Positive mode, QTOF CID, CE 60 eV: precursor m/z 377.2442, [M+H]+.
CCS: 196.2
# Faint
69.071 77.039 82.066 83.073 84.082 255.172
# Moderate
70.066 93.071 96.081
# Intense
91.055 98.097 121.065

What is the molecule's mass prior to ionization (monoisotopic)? 376.2362
MS2 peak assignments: 121.065 C8H9O+, 98.097 C6H12N+, 96.081 C6H10N+, 93.071 C7H9+, 91.055 C7H7+, 83.073 C5H9N+, 70.066 C4H8N+
Motif-indicating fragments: 91.055 = benzyl/tropylium, 77.039 = phenyl
Which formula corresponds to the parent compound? C21H32N2O4
Which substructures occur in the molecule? amide; methoxy; tertiary amine; benzene ring; piperidine
Q: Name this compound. 1-{4-[(2-methoxyphenyl)methoxy]piperidin-1-yl}-2-[(1-methylpiperidin-4-yl)oxy]ethan-1-one
Deduced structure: COc1ccccc1COC1CCN(C(=O)COC2CCN(C)CC2)CC1
